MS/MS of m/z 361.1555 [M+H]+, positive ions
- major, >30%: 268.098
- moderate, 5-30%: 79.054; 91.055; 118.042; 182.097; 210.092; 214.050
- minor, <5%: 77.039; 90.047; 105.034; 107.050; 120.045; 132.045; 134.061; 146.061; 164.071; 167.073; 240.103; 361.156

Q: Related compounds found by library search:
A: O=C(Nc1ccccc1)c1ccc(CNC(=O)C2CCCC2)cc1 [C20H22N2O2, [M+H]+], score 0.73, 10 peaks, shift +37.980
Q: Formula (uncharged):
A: C22H20N2O3
Q: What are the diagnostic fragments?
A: 91.055 = benzyl/tropylium
Q: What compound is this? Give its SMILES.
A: O=C(Nc1ccccc1)c1ccc(CN2C(=O)C3CC=CCC3C2=O)cc1
Q: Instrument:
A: Bruker timsTOF Pro 2
Q: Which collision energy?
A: 40 eV
Q: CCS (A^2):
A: 195.4
